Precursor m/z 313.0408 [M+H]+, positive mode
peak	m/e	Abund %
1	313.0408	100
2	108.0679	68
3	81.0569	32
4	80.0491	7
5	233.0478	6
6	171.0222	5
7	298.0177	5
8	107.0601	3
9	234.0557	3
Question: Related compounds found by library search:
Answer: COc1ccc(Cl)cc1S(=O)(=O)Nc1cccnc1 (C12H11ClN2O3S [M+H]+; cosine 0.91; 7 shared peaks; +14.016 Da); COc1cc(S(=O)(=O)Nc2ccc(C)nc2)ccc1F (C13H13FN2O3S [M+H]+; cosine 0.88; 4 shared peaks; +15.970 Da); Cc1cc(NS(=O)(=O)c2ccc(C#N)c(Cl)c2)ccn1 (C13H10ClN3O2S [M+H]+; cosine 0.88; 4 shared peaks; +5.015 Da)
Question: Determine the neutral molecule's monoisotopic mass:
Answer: 312.0335
Question: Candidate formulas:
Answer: C13H13ClN2O3S (-0.1 ppm), C12H13N2O4PS (+0.5 ppm), C10H16O7S2 (-0.7 ppm), C9H12O12 (+2.1 ppm); 50 CHNOPSFCl formulas within 5 ppm
Question: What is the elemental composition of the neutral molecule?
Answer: C13H13ClN2O3S
Question: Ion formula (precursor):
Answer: C13H14ClN2O3S+
Question: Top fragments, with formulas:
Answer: 171.0222 C6H7N2O2S+; 108.0679 C6H8N2+; 80.0491 C5H6N+
Question: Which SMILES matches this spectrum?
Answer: COc1ccc(Cl)cc1S(=O)(=O)Nc1ccnc(C)c1
Question: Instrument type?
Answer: Orbitrap ID-X
Question: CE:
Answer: NCE 20/45/60 merged
